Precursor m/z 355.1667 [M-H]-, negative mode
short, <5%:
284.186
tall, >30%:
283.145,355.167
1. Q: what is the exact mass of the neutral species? 356.1736
2. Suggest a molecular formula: C20H24N2O4
3. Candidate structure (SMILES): n1c(C)c(C(=O)N(CCC(=O)O)C2CCOCC2)cc2cc(C)ccc12
4. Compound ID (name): 3-[1-(2,6-dimethylquinolin-3-yl)-N-(oxan-4-yl)formamido]propanoic acid
5. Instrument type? Bruker timsTOF Pro 2
6. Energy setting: 20 eV
7. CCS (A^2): 198.8
